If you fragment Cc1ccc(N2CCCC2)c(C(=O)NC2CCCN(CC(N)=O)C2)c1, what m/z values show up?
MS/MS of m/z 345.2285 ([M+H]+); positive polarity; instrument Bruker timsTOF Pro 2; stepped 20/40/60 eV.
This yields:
strong (>30%): 170.097 188.108 345.229
medium (5-30%): 128.062 154.066 155.073
weak (<5%): 96.081 143.085 144.083 153.070 168.081
CCS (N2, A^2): 186.1
